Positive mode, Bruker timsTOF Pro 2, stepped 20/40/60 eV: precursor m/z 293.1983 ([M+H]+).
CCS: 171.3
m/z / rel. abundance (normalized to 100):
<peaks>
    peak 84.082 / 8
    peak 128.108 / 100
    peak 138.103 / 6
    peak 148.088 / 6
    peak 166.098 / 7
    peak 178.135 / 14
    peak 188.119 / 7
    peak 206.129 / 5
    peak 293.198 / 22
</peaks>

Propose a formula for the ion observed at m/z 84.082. C5H10N+
What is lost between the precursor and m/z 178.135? C5H9NO2
Determine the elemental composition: C15H24N4O2
Can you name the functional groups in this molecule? amide; tertiary amine; morpholine; pyrazole
Enter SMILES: CC(C)(C(=O)Nc1cc2n(n1)CCCC2)N1CCOCC1
